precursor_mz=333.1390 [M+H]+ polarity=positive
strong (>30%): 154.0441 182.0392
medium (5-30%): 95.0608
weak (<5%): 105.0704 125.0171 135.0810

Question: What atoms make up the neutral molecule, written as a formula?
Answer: C16H20N4O2S
Question: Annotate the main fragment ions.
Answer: 182.0392 C7H8N3OS+, 154.0441 C6H8N3S+, 135.0810 C9H11O+, 95.0608 C5H7N2+
Question: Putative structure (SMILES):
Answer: COc1ccccc1CCNC(=O)CSc1nc(C)cc(N)n1
Question: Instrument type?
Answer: Bruker timsTOF Pro 2
Question: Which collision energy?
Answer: 40 eV
Question: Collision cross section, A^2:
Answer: 179.8
